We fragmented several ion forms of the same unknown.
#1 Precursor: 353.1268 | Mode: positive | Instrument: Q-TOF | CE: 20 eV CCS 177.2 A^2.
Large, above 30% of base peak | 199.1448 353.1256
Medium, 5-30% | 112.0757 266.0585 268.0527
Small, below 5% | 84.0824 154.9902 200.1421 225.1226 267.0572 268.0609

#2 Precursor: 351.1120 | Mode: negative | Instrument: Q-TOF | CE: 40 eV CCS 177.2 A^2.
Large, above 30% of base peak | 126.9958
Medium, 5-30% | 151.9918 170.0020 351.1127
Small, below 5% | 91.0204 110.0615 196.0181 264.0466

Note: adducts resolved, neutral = 352.1195 from 353.1268 as [M+H]+; 352.1193 from 351.1120 as [M-H]-.
- Assigned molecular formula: C17H21ClN2O4
- What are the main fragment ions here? from the [M+H]+ precursor, 266.0585 C13H13ClNO3+; 199.1448 C10H19N2O2+; 154.9902 C7H4ClO2+; 112.0757 C6H10NO+
- Compound: 3-chloro-2-[3-(morpholine-4-carbonyl)piperidine-1-carbonyl]phenol
- Tentative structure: O=C(c1c(O)cccc1Cl)N1CCCC(C(=O)N2CCOCC2)C1
